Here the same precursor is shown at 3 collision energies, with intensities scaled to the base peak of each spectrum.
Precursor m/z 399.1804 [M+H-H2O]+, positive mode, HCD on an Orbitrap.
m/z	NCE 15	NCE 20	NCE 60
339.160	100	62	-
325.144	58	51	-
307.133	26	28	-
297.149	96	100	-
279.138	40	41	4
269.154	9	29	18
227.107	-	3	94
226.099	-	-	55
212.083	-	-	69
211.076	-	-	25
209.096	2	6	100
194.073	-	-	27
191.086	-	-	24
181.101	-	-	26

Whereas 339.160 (C21H23O4+) is the most intense fragment under gentle conditions, 209.096 (C15H13O+) prevails under harsh ones.
1. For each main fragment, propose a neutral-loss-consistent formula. 339.160 C21H23O4+; 325.144 C20H21O4+; 307.133 C20H19O3+; 297.149 C19H21O3+; 279.138 C19H19O2+; 269.154 C18H21O2+; 227.107 C15H15O2+; 226.099 C15H14O2+
2. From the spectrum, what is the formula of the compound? C23H28O7
3. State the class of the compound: Lipids and lipid-like molecules / Steroids and steroid derivatives
4. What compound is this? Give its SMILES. COC(=O)C1(C)C(=O)C=CC2(C)c3c(O)cc(C(C)C)cc3C(O)C(OC(C)=O)C12
